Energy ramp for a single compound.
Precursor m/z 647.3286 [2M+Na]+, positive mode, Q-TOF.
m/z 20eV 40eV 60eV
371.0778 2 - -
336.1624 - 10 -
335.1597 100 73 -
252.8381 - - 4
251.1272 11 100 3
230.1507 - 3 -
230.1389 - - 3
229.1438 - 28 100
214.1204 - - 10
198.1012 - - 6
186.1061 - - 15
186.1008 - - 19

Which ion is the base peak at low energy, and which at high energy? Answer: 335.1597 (C16H20N6NaO+) and 229.1438 (C13H17N4+), respectively.
FORMULA: C16H20N6O
SMILES: Cc1cc(C)c(C#N)c(N2CCN(C)C(c3nc(C)no3)C2)n1
